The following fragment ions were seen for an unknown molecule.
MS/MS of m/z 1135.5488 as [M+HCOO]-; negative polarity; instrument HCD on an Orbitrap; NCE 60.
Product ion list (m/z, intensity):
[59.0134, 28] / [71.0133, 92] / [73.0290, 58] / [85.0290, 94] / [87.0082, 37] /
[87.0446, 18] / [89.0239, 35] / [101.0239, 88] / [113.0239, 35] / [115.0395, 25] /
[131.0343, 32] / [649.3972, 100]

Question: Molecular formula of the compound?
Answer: C53H86O23
Question: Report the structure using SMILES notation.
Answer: CC1OC(OC2C(OC(=O)C34CCC(C)(C)CC3C3=CCC5C6(C)CC(O)C(OC7OC(CO)C(O)C(O)C7O)C(C)(CO)C6CCC5(C)C3(C)CC4)OC(CO)C(O)C2O)C(O)C(O)C1OC1OCC(O)C(O)C1O
Question: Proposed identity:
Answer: Polygalasaponin F
